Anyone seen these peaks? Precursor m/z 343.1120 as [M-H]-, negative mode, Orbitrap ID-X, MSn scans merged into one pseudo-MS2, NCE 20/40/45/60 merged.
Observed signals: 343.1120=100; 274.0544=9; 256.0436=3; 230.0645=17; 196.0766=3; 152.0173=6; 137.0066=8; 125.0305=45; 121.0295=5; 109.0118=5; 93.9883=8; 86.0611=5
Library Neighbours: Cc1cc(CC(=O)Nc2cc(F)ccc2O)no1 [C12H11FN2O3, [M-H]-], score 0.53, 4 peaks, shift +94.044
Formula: C18H20N2O3S
Smiles: Cc1sc(NC(=O)c2ccccc2)c(C(=O)N2CCOCC2)c1C
Name: N-[4,5-dimethyl-3-(4-morpholinylcarbonyl)-2-thienyl]benzamide
